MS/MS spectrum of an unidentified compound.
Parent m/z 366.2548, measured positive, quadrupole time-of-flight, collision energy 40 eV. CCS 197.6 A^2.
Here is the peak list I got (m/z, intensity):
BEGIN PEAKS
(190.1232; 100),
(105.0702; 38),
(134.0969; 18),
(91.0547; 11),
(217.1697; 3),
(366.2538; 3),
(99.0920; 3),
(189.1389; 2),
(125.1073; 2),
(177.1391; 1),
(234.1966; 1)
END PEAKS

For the [M+H]+ case the neutral comes to 366.2548 - 1.0073 = 365.2475 Da.
Taking C23H31N3O from the 17 candidates at 10 ppm (+2.2 ppm error, RDBE 10).
Going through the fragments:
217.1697 C14H21N2+, loss of C9H11NO
190.1232 C12H16NO+, loss of C11H16N2
134.0969 C9H12N+, loss of C14H20N2O
105.0702 C8H9+, loss of C15H23N3O
91.0547 C7H7+, loss of C16H25N3O; benzyl/tropylium
Assign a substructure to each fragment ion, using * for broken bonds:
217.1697 *CCCN1CCN(Cc2ccccc2)CC1
190.1232 *CCCNC(=O)Cc1ccc(C)cc1
105.0702 *Cc1ccc(C)cc1
It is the C23H31N3O compound drawn as c1cccc(CN2CCN(CCCNC(=O)Cc3ccc(C)cc3)CC2)c1.
